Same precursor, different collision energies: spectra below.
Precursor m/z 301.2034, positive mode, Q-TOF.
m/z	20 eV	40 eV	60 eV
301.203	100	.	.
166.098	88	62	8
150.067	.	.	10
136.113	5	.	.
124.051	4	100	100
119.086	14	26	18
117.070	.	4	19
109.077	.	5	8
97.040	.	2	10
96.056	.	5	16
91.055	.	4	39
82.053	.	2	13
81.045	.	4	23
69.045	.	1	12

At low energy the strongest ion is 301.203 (C17H25N4O+), but at high energy 124.051 (C5H6N3O+) outgrows it.
Selected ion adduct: [M+H]+. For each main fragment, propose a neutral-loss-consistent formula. 166.098 C8H12N3O+, 150.067 C7H8N3O+, 124.051 C5H6N3O+, 119.086 C9H11+, 117.070 C9H9+, 96.056 C4H6N3+, 91.055 C7H7+, 82.053 C4H6N2+. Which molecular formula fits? C17H24N4O. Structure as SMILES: Cc1ccccc1CCNC(=O)Nc1cn(C)nc1C(C)C. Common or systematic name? 3-[1-methyl-3-(propan-2-yl)-1H-pyrazol-4-yl]-1-[2-(2-methylphenyl)ethyl]urea.
